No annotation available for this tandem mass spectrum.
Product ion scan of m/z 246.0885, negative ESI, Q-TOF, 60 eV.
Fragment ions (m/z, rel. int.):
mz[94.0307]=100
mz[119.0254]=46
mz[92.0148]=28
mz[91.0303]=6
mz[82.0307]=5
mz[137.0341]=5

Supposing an [M-H]- ion, M works out to 246.0885 + 1.0073 = 247.0958 Da.
Formula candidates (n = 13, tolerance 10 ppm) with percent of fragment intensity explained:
C12H13N3O3 +0.3 ppm, 100%
C8H17F3NO2P +3.5 ppm, 100%
C10H18NO4P -6.3 ppm, 98%
Equal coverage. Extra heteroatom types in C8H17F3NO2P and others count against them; C12H13N3O3 stands (+0.3 ppm, RDBE 8).
Main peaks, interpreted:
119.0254 C6H3N2O-, loss of C6H9NO2
94.0307 C5H4NO-, loss of C7H8N2O2
92.0148 C5H2NO-, loss of C7H10N2O2
91.0303 C5H3N2-, loss of C7H9NO3
82.0307 C4H4NO-, loss of C8H8N2O2
Fragment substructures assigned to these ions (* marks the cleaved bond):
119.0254 *NC(=O)c1cccnc1*
94.0307 *c1cccnc1O
92.0148 *c1cccnc1O
What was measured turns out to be Cc1noc(C)c1CNC(=O)c1cccnc1O, i.e. C12H13N3O3.
